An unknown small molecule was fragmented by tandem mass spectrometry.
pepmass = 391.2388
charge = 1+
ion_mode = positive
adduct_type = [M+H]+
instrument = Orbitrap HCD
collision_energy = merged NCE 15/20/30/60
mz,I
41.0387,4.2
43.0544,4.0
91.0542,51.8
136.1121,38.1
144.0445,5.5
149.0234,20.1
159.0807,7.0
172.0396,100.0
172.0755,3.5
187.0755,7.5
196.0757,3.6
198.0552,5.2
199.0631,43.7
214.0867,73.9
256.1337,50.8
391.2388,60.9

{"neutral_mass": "390.2307", "precursor_ion": "C25H31N2O2+", "fragments": "256.1337 C16H18NO2+; 214.0867 C13H12NO2+; 159.0807 C11H11O+; 136.1121 C9H14N+; 91.0542 C7H7+", "diagnostic_ions": "91.0542 = benzyl/tropylium", "formula": "C25H30N2O2", "rdbe": "12", "class": "Phenylpropanoids and polyketides > Cinnamic acids and derivatives > Hydroxycinnamic acids and derivatives", "groups": "amide, phenol, nitrile, benzene ring", "smiles": "CC(C)c1cc(C=C(C#N)C(=O)NCCCc2ccccc2)cc(C(C)C)c1O"}
